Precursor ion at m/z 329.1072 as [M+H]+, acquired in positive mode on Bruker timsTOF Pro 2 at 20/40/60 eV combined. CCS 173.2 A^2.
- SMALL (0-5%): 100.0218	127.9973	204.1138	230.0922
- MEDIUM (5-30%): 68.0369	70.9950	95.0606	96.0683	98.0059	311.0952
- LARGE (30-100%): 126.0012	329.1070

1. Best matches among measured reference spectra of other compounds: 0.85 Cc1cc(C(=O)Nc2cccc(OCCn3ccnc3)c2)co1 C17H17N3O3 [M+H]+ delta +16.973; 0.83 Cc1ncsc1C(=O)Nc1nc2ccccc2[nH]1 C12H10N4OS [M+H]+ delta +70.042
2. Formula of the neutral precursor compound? C16H16N4O2S
3. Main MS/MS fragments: 311.0952 C16H15N4OS+, 126.0012 C5H4NOS+, 98.0059 C4H4NS+, 96.0683 C5H8N2+, 68.0369 C3H4N2+
4. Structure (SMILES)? Cc1ncsc1C(=O)Nc1cccc(OCCn2ccnc2)c1
